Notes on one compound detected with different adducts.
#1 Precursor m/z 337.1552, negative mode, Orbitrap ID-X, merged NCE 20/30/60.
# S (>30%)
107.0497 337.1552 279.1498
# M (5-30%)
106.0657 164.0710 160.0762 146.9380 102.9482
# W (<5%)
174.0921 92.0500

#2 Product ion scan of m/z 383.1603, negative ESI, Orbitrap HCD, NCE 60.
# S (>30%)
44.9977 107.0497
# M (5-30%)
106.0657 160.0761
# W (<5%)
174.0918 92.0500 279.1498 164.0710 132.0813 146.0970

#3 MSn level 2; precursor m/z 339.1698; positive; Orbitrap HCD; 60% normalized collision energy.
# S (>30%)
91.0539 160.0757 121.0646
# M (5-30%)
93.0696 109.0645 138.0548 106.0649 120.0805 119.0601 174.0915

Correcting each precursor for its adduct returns 338.1625 from 337.1552 as [M-H]-, 338.1621 from 383.1603 as [M+HCOO]-, 338.1625 from 339.1698 as [M+H]+.
Q: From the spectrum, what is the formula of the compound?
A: C20H22N2O3
Q: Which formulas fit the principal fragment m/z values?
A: from the [M+HCOO]- precursor, 174.0918 C11H12NO-; 160.0761 C10H10NO-; 107.0497 C7H7O-; 106.0657 C7H8N-
Q: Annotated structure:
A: N(CC1CC(=O)N(c2ccccc2)C1)C(=O)COc1ccccc1C
